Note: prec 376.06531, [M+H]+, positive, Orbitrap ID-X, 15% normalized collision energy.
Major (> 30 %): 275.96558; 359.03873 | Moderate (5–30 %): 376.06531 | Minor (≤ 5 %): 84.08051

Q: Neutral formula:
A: C17H18BrN3O2
Q: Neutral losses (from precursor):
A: H3N (ammonia) to 359.03873
Q: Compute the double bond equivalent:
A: 10
Q: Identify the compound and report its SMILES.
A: NC(CNC(=O)c1cccnc1Oc1ccc(Br)cc1)C1CC1
